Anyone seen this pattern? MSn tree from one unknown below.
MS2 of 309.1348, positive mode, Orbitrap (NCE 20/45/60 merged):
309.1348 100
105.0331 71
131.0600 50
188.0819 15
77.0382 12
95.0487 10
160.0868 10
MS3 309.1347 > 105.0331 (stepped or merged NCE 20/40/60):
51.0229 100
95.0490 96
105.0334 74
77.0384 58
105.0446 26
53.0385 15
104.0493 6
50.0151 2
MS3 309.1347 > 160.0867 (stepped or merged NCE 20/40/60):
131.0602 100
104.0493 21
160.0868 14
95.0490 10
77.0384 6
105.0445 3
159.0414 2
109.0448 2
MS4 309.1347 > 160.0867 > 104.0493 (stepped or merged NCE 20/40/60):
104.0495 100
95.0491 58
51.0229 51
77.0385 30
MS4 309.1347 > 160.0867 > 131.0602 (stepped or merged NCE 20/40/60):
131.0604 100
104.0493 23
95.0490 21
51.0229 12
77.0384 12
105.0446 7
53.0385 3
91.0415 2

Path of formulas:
C17H17N4O2+ -(C10H12N4O)-> C7H5O+
C17H17N4O2+ -(C8H7NO2)-> C9H10N3+ -(C2H4N2)-> C7H6N+
C17H17N4O2+ -(C8H7NO2)-> C9H10N3+ -(CH3N)-> C8H7N2+
adduct: [M+H]+
formula: C17H16N4O2
smiles: NC(=O)Cn1c(CNC(=O)c2ccccc2)nc2ccccc21
